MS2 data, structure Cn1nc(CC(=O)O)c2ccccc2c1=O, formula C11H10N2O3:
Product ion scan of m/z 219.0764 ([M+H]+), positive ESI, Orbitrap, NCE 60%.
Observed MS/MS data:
Major (> 30 %): m/z 89.038 91.054 116.049 130.052 [C8H6N2+] 146.060 158.047 [C9H6N2O+] 160.063 [C9H8N2O+]
Moderate (5–30 %): m/z 95.049 103.054 104.025 104.049 117.057 118.065 119.049 131.060 [C8H7N2+] 132.044 134.060 144.044 [C9H6NO+] 145.052 186.042 [C10H6N2O2+]
